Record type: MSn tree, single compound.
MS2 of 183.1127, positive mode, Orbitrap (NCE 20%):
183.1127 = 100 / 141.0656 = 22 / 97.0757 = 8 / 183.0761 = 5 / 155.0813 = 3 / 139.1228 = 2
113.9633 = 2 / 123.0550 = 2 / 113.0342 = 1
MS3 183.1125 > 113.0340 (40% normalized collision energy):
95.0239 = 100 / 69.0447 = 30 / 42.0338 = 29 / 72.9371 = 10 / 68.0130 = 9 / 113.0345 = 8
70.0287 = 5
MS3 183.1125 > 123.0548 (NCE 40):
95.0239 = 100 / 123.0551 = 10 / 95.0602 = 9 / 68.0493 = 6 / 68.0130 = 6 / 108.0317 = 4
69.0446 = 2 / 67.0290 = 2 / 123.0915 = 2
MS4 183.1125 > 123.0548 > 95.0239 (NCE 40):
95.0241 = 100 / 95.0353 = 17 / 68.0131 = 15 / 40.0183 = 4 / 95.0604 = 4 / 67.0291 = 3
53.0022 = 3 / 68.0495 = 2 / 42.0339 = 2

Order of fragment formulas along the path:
C9H15N2O2+ -(C5H10)-> C4H5N2O2+
C9H15N2O2+ -(C3H8O)-> C6H7N2O+ -(C2H4)-> C4H3N2O+
What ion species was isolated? [M+H]+. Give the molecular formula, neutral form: C9H14N2O2. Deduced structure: CCn1cc(C(=O)O)c(C(C)C)n1.
